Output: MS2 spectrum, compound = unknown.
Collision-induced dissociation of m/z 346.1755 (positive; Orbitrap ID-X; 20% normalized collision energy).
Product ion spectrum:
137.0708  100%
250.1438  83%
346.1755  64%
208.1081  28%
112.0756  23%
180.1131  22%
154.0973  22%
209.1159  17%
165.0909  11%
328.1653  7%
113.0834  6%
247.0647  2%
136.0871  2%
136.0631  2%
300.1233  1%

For [M+H]+ the neutral molecule weighs 346.1755 - 1.0073 = 345.1682.
For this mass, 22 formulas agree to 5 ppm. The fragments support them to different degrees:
C13H24ClN7O2 +0.6 ppm, 97%
C12H24N7O3P +1.2 ppm, 97%
C18H23N3O4 -1.8 ppm, 99%
C11H23N9O2S -3.8 ppm, 99%
Tie-break: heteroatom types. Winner C18H23N3O4 (-1.8 ppm, RDBE 9); runner-up C11H23N9O2S needs more element kinds.
Sub-formulas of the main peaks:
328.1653 C18H22N3O3+, loss of water (H2O)
250.1438 C14H20NO3+, loss of C4H4N2O
209.1159 C10H15N3O2+, loss of C8H9O2
208.1081 C10H14N3O2+, loss of C8H10O2
180.1131 C9H14N3O+, loss of C9H10O3
165.0909 C10H13O2+, loss of C8H11N3O2
154.0973 C7H12N3O+, loss of C11H12O3
137.0708 C7H9N2O+, loss of C11H15NO3
112.0756 C6H10NO+, loss of C12H14N2O3
This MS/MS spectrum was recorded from CCOc1ccc(OC(C)C(=O)NCCCn2ncccc2=O)cc1, which has the formula C18H23N3O4.
